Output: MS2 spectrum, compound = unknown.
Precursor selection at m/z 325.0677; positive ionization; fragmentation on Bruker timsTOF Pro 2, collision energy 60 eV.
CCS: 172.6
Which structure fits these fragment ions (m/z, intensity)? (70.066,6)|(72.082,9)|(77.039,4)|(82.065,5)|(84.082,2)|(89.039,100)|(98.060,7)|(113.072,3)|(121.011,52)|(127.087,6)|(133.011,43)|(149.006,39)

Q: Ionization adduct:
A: [M+H]+
Q: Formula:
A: C14H16N2O3S2
Q: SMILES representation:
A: c1sc2ccccc2c1S(=O)(=O)N1CC(=O)NCC1(C)C
